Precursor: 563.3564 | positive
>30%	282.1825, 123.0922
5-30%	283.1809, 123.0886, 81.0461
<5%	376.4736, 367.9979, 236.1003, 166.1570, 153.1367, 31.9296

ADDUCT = [2M+H]+
NEUTRAL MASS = 281.1739
FORMULA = C14H23N3O3
FRAGMENTS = 282.1825 C14H24N3O3+, 123.0922 C7H11N2+, 81.0461 C4H5N2+
SMILES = OC(=O)C1(COC)CCCN1Cc1cnn(C(C)C)c1
INSTRUMENT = Bruker timsTOF Pro 2
COLLISION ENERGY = 40 eV
CCS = 230.8
